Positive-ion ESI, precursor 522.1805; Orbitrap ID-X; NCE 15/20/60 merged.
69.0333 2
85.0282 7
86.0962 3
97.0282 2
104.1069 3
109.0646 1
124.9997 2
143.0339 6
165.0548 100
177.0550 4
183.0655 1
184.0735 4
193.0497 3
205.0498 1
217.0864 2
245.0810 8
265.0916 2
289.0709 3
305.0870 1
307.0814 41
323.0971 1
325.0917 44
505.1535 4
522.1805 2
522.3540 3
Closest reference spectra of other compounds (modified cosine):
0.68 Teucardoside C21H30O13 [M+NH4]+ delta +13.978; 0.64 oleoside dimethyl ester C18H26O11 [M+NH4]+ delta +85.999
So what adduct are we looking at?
[M+NH4]+
Mass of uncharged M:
504.1479
Candidate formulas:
C25H32Cl2F2O2S (-0.3 ppm), C17H27ClF6N2O6 (+1.0 ppm), C27H17FN8O2 (+1.6 ppm), C19H27ClF2N8S2 (+2.0 ppm), C21H28O14 (-2.4 ppm); 238 CHNOPSFCl formulas within 5 ppm
Provide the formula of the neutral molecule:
C21H28O14
So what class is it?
Organic oxygen compounds > Organooxygen compounds > Carbohydrates and carbohydrate conjugates
Structure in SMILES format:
Cc1c2cc(c(C(=O)O)c1C)OC1OC(C(O)C(O)C1O)C(O)C(O)C1OC(O2)C(O)C(O)C1O
